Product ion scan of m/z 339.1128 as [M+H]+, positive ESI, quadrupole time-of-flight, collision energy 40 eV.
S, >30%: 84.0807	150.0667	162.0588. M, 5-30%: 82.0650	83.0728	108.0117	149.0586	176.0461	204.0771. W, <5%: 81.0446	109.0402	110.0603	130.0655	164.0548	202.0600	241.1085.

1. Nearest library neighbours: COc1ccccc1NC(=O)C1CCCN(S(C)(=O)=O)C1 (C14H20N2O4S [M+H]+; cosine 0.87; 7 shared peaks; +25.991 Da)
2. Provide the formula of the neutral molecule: C14H18N4O4S
3. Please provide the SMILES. Cc1noc2ncc(NC(=O)C3CCCN(S(C)(=O)=O)C3)cc12
